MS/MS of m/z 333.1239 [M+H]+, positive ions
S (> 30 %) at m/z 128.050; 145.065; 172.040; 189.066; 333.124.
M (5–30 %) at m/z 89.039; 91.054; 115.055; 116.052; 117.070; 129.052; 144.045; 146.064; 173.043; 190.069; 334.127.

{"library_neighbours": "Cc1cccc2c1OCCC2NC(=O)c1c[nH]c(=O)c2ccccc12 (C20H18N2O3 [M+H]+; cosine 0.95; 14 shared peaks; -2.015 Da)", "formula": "C20H16N2O3", "smiles": "CC(NC(=O)c1c[nH]c(=O)c2ccccc12)c1cc2ccccc2o1", "instrument": "Bruker timsTOF Pro 2", "collision_energy": "20/40/60 eV combined", "ccs": "184.0"}
